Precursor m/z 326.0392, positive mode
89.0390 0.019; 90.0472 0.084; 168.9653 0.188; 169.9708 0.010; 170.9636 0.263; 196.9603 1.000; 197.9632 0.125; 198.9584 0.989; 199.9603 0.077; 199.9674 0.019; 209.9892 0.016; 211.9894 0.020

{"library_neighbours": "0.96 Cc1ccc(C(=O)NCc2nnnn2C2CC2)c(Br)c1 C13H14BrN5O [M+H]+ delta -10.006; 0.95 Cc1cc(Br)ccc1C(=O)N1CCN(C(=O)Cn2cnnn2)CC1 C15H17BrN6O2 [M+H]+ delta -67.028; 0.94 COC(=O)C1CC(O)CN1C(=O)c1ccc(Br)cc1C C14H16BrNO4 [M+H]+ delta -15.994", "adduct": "[M+H]+", "formula": "C14H16BrNO3", "smiles": "Cc1ccc(C(=O)N(C)C2CC(C(=O)O)C2)c(Br)c1", "instrument": "Bruker timsTOF Pro 2", "collision_energy": "40 eV", "ccs": "163.8"}
